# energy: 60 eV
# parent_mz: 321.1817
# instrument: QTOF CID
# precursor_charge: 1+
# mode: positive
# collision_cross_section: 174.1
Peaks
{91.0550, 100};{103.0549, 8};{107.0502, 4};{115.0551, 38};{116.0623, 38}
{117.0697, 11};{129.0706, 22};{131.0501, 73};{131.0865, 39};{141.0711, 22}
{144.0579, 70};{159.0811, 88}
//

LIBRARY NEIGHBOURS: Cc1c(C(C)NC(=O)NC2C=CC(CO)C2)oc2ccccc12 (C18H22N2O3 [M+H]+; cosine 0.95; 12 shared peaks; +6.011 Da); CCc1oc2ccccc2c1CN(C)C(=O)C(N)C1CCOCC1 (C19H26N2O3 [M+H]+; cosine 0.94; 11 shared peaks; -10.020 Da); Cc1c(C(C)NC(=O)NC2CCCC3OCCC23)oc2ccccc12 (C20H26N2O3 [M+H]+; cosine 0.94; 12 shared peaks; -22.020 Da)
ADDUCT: [M+H]+
NEUTRAL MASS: 320.1736
FORMULA: C17H24N2O4
SMILES: COCCC(CO)NC(=O)NC(C)c1oc2ccccc2c1C
